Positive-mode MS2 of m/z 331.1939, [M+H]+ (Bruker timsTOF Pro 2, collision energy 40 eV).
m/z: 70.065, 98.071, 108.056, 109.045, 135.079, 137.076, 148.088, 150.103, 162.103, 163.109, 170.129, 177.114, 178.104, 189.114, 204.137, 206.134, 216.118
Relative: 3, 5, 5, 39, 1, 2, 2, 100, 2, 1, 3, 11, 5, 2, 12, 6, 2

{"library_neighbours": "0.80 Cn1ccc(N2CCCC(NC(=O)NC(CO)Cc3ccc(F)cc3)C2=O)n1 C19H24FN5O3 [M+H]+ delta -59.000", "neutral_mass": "330.1856", "formula": "C18H23FN4O", "precursor_ion": "C18H24FN4O+", "fragments": "206.134 C13H17FN+, 204.137 C13H18NO+, 178.104 C11H13FN+, 177.114 C9H13N4+, 150.103 C8H12N3+, 109.045 C7H6F+, 108.056 C5H6N3+, 98.071 C4H8N3+", "groups": "lactam; secondary amine; benzene ring; pyrazole; aryl fluoride", "smiles": "CC(Cc1ccccc1F)NC1CCCN(c2ccn(C)n2)C1=O", "name": "3-{[1-(2-fluorophenyl)propan-2-yl]amino}-1-(1-methyl-1H-pyrazol-3-yl)piperidin-2-one"}
